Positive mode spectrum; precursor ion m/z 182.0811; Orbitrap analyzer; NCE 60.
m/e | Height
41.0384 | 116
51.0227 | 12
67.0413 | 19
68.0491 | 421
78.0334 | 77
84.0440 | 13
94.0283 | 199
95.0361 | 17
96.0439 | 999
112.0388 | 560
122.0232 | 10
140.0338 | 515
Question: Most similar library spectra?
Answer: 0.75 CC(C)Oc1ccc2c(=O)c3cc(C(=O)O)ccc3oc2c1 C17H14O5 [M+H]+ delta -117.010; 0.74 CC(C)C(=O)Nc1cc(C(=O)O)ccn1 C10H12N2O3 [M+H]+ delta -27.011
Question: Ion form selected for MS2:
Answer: [M+H]+
Question: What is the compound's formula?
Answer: C9H11NO3
Question: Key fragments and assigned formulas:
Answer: 140.0338 C6H6NO3+, 112.0388 C5H6NO2+, 96.0439 C5H6NO+, 94.0283 C5H4NO+, 78.0334 C5H4N+, 68.0491 C4H6N+, 41.0384 C3H5+
Question: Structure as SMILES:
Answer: CC(C)Oc1cncc(C(=O)O)c1
Question: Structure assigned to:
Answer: 5-Isopropoxynicotinic acid
